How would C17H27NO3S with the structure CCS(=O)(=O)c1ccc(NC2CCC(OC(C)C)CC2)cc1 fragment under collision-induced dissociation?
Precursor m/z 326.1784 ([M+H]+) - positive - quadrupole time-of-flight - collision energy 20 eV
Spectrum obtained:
| m/z | rel. int. | ion |
|---|---|---|
| 81.0704 | 21 | C6H9+ |
| 173.1209 | 27 | C12H15N+ |
| 186.0590 | 100 | C8H12NO2S+ |
| 224.0744 | 5 | C11H14NO2S+ |
| 266.1212 | 71 | C14H20NO2S+ |
| 284.1324 | 13 | C14H22NO3S+ |
| 326.1792 | 57 | C17H28NO3S+ |
